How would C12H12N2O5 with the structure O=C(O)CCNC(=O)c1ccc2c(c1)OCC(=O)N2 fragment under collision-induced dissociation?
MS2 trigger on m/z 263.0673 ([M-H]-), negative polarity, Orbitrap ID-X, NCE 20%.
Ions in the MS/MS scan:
[[41.9981, 5];[148.0398, 12];[191.0455, 100];[263.0665, 85]]
